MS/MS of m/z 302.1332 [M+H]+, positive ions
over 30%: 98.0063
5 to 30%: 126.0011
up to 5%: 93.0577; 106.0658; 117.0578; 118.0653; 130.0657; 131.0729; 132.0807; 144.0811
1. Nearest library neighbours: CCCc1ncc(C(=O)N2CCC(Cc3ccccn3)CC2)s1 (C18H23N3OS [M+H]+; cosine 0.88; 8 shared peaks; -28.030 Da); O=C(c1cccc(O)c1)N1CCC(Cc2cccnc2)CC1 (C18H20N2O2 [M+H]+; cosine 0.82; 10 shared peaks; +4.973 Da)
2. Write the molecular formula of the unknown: C16H19N3OS
3. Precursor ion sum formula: C16H20N3OS+
4. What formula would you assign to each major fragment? 130.0657 C9H8N+, 126.0011 C5H4NOS+, 98.0063 C4H4NS+
5. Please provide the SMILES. Cc1ncc(C(=O)N2CCC(Cc3ccccn3)CC2)s1
6. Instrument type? Bruker timsTOF Pro 2
7. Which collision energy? 60 eV
